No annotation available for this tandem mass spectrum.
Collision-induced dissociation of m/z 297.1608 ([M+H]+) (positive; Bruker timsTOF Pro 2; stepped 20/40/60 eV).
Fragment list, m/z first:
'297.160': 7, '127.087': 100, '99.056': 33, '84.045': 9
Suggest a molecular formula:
C18H20N2O2
Predicted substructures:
urea; benzene ring
Q: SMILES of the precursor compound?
O=C(NCCOc1ccccc1-c1ccccc1)N1CCC1
